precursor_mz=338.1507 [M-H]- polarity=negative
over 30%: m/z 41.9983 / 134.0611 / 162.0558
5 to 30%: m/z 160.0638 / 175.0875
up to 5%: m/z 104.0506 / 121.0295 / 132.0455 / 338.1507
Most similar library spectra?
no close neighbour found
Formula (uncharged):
C19H21N3O3
Q: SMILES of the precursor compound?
CN1C(=O)CCc2cc(NC(=O)NCC(O)c3ccccc3)ccc21
Instrument:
Orbitrap ID-X, MSn scans merged into one pseudo-MS2
Collision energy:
merged NCE 15/20/40/60
